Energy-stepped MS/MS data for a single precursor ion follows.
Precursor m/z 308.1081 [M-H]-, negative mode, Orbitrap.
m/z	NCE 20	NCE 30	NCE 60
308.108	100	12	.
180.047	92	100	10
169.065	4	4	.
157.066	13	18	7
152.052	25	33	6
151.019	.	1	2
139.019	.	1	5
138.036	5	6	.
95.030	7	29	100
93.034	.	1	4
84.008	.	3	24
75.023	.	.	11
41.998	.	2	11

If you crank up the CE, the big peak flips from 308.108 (C19H15FNO2-) to 95.030 (C6H4F-).
fragments	180.047 C9H7FNO2-, 157.066 C11H9O-, 152.052 C8H7FNO-, 95.030 C6H4F-, 84.008 C3H2NO2-, 75.023 C6H3-, 41.998 CNO-
formula	C19H16FNO2
smiles	O=C(NCC(O)c1cccc2ccccc12)c1cccc(F)c1
